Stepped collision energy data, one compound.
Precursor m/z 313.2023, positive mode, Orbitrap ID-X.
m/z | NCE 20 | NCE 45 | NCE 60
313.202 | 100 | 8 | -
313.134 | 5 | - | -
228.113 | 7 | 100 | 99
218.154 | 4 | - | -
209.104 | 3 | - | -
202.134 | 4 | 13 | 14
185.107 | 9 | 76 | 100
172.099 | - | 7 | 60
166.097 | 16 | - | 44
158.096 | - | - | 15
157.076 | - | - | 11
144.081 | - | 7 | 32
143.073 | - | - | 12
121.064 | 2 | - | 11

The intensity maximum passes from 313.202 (C18H25N4O+) at low energy to 185.107 (C12H13N2+) at high energy.
1. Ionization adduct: [M+H]+
2. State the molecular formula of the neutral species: C18H24N4O
3. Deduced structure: Cn1nccc1-c1ccc(CCNC(=O)NC2CCCC2)cc1
4. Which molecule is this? 3-cyclopentyl-1-{2-[4-(1-methyl-1H-pyrazol-5-yl)phenyl]ethyl}urea
